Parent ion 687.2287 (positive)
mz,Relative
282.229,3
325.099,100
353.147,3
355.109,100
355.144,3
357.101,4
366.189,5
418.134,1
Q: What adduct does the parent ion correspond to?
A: [2M+Na]+
Q: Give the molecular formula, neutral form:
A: C17H20N2O3S
Q: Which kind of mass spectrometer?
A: Bruker timsTOF Pro 2
Q: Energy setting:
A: 60 eV
Q: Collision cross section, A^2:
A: 255.5
